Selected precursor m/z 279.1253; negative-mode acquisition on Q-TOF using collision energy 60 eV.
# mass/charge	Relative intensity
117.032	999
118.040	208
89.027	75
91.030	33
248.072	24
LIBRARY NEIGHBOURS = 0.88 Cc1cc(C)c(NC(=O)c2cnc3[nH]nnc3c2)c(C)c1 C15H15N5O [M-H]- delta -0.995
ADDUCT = [M-H]-
FORMULA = C16H16N4O
SMILES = CCC(NC(=O)c1cnc2[nH]ncc2c1)c1ccccc1
